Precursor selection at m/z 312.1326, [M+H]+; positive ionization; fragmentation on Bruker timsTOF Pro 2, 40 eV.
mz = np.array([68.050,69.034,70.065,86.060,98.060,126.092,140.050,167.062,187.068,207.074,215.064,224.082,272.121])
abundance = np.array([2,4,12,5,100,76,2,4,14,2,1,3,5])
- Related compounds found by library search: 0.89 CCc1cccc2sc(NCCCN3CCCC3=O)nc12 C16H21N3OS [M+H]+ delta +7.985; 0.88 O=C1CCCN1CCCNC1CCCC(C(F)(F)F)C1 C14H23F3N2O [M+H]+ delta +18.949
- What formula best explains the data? C15H16F3N3O
- Formula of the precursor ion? C15H17F3N3O+
- Key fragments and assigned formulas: 126.092 C7H12NO+, 98.060 C5H8NO+, 70.065 C4H8N+
- Translate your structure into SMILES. N#Cc1ccc(C(F)(F)F)c(NCCCN2CCCC2=O)c1
